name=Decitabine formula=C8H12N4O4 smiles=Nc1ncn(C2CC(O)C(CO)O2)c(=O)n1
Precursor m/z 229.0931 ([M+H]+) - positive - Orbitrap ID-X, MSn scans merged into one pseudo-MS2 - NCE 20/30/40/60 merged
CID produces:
mz,intensity
43.0291,34
45.0447,12
53.0386,2
69.0082,27
71.0239,5
81.0332,10
86.0348,17
113.0457,100
229.0926,4
